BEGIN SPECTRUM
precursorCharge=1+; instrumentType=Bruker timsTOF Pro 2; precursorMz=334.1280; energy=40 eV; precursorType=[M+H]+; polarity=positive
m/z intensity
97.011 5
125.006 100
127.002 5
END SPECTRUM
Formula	C18H20FNO2S
Smiles	c1(C2(CNC(=O)c3sccc3C)CCOCC2)cccc(F)c1
